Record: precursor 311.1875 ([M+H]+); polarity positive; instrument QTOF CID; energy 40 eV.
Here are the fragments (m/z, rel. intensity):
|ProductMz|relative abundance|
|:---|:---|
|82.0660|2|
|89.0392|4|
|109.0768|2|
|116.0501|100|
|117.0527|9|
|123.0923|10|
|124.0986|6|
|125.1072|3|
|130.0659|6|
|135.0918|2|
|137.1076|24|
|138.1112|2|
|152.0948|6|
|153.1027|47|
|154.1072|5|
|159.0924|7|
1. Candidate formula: C18H22N4O
2. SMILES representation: Cc1nn(C)c(C)c1C1COCCN1Cc1cccc(C#N)c1
